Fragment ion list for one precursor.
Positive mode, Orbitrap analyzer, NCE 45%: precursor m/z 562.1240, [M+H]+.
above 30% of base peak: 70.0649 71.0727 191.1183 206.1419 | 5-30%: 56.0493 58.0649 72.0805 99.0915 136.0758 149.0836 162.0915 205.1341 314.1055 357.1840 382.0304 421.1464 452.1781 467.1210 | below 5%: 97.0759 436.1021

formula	C23H28BrN7O3S
smiles	CNS(=O)(=O)c1ccccc1Nc1nc(Nc2ccc(N3CCN(C)CC3)cc2OC)ncc1Br
name	ALK inhibitor 1
